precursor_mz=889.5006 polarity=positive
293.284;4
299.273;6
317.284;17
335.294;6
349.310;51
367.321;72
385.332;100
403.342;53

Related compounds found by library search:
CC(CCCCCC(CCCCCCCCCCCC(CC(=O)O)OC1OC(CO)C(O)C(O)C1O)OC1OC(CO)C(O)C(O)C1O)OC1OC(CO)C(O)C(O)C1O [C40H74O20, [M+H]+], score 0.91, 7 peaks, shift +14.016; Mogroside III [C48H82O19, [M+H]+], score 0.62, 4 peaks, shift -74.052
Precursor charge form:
[M+H]+
Candidate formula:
C41H76O20
Resolved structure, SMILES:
COC(=O)CC(CCCCCCCCCCCC(CCCCCC(C)OC1OC(CO)C(O)C(O)C1O)OC1OC(CO)C(O)C(O)C1O)OC1OC(CO)C(O)C(O)C1O
Instrument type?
Orbitrap ID-X
CE:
NCE 20
